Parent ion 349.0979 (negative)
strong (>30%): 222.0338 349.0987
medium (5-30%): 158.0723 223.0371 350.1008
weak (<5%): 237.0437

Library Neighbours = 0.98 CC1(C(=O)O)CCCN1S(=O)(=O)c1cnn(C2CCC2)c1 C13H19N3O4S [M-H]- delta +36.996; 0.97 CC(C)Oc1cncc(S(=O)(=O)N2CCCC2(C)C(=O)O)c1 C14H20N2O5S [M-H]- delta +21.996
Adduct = [M-H]-
Formula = C15H18N4O4S
Name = 2-methyl-1-{[5-methyl-1-(pyridin-2-yl)-1H-pyrazol-4-yl]sulfonyl}pyrrolidine-2-carboxylic acid
Smiles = Cc1c(S(=O)(=O)N2CCCC2(C)C(=O)O)cnn1-c1ccccn1
Instrument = Bruker timsTOF Pro 2
Collision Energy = 20 eV
Ccs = 178.3
